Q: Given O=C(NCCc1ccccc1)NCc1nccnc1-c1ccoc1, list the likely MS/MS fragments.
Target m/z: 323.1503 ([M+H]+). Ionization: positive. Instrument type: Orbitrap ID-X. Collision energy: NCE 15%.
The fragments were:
(176.0819 1.00) C9H10N3O+
(202.0613 0.31) C10H8N3O2+
(122.0963 0.14) C8H12N+
(159.0553 0.12) C9H7N2O+
(323.1501 0.08) C18H19N4O2+
(105.0698 0.02) C8H9+
